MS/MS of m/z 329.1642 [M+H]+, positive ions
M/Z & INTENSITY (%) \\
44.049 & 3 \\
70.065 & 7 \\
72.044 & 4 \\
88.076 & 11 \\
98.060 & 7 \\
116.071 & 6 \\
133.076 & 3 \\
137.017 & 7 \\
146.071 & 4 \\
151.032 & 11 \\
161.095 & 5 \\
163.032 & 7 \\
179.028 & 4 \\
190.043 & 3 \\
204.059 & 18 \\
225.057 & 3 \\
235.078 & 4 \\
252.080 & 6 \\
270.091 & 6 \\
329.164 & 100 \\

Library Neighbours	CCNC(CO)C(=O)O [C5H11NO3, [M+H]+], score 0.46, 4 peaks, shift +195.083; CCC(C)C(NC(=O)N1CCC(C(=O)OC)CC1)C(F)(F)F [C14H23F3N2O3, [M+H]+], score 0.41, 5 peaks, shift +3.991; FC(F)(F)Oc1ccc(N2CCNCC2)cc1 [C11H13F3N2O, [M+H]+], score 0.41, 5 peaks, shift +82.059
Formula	C14H24N4O3S
Fragments	204.059 C10H10N3S+; 151.032 C7H7N2S+; 88.076 C4H10NO+
Groups	alcohol, tertiary amine, sulfonamide, pyridine, piperazine
Name	4-[4-(2-hydroxyethyl)-1-piperazinyl]-N-isopropyl-3-pyridinesulfonamide
Smiles	CC(C)NS(=O)(=O)c1cnccc1N1CCN(CCO)CC1
Instrument	Orbitrap ID-X
Collision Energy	stepped or merged NCE 20/45/60
